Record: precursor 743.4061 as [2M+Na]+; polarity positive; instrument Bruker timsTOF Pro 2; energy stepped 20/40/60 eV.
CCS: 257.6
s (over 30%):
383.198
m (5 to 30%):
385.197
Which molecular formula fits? C17H32N2O4S. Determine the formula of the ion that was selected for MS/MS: C34H64N4NaO8S2+.
